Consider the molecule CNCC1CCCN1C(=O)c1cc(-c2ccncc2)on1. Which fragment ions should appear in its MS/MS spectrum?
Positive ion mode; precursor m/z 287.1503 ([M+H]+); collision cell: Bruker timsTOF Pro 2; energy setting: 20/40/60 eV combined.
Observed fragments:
78.034 7 C5H4N+
84.081 4 C5H10N+
106.029 14 C6H4NO+
110.061 3 C6H8NO+
117.045 3 C7H5N2+
173.035 40 C9H5N2O2+
256.109 100 C14H14N3O2+
287.151 28 C15H19N4O2+
Collision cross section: 174.1
